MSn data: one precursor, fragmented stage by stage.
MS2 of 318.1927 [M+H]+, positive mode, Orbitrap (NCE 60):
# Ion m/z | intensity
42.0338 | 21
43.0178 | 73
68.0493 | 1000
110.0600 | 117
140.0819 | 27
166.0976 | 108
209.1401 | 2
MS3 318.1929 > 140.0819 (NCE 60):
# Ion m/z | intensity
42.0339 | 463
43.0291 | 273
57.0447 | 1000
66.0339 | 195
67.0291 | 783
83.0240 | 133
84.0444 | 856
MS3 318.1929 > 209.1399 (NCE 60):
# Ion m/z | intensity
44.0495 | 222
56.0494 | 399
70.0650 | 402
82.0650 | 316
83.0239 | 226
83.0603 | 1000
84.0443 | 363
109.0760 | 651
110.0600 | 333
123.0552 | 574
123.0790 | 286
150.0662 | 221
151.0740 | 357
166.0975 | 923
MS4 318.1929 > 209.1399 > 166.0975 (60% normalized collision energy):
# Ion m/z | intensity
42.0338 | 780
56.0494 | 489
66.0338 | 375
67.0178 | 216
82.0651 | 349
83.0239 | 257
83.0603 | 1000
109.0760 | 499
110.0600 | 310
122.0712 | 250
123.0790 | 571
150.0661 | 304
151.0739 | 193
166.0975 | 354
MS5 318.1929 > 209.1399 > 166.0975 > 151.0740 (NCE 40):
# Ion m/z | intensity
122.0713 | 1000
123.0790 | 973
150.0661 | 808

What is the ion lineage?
C16H24N5O2+ -(C10H14N2O)-> C6H10N3O+
C16H24N5O2+ -(C6H7NO)-> C10H17N4O+ -(C2H5N)-> C8H12N3O+ -(CH3)-> C7H9N3O+
Question: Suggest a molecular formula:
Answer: C16H23N5O2
Question: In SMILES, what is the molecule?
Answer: n1oc(C)c(CN2CCN(c3nc(C)cc(OC)n3)CC2)c1C
